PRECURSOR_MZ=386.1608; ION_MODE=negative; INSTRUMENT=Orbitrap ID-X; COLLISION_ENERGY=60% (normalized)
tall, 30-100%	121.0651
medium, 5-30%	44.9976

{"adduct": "[M+HCOO]-", "candidate_formulas": "C20H23NO4 (-0.3 ppm), C12H25ClFN5O3 (-1.2 ppm), C15H24ClN5O2 (+2.2 ppm), C17H24FNO5 (-3.7 ppm); 22 CHNOPSFCl formulas within 5 ppm", "formula": "C20H23NO4", "smiles": "COC(=O)c1cccc(NC(=O)CCCOc2ccc(C)cc2C)c1"}
